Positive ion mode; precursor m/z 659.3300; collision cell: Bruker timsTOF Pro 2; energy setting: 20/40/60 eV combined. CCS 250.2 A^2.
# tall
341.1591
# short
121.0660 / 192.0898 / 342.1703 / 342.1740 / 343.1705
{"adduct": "[2M+Na]+", "formula": "C16H22N4O3", "fragments": "341.1591 C16H22N4NaO3+", "groups": "amide; lactam; pyrazole", "smiles": "Cn1nccc1C1OCCCC1C(=O)N1CC(=O)N(C2CC2)C1"}
